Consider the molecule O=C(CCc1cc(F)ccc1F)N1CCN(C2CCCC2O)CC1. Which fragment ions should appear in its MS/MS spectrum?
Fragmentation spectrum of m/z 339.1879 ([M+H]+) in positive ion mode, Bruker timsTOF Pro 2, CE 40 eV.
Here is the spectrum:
mz = 67.054; 85.076; 87.092; 101.039; 110.097; 121.045; 125.108; 127.036; 128.108; 141.051; 153.139; 169.134; 171.150; 212.089; 238.104; 296.146
Int. = 5; 6; 37; 5; 11; 14; 5; 9; 16; 81; 36; 7; 100; 27; 39; 11
